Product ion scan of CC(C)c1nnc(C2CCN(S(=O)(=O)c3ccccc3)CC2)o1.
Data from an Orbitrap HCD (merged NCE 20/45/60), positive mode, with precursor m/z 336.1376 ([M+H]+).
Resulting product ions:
# MZ  RelativeIntensity  Ion
57.0571  0.04  C3H7N+
68.0492  0.03  C4H6N+
82.0649  0.25  C5H8N+
83.0727  0.11  C5H9N+
91.0540  0.03
95.0489  0.14
105.0445  0.06  C6H5N2+
107.0602  0.03  C6H7N2+
126.0786  0.03  C6H10N2O+
139.0865  0.19  C7H11N2O+
141.0004  0.06  C6H5O2S+
152.0944  0.06  C8H12N2O+
153.1022  0.08  C8H13N2O+
194.1286  0.03  C10H16N3O+
195.1365  0.05  C10H17N3O+
336.1376  1.00  C16H22N3O3S+
